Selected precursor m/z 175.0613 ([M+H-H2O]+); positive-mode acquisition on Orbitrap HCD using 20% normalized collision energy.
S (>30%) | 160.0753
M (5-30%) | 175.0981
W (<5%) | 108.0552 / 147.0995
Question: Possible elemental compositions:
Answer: C8H8N4O2 (-0.7 ppm), C8H16OS2 (+1.7 ppm)
Question: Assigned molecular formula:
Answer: C8H8N4O2
